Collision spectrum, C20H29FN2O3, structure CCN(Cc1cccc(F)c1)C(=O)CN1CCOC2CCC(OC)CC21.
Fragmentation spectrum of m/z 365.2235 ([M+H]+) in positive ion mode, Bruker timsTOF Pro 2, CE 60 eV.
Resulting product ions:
strong (>30%): 77.0386 79.0542 81.0699 109.0451 111.0808 112.0763 152.1076 184.1336
medium (5-30%): 83.0290 86.0599 97.0650 108.0810 111.0679 124.0759 134.0965
weak (<5%): 98.0605
Ion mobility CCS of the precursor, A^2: 186.3
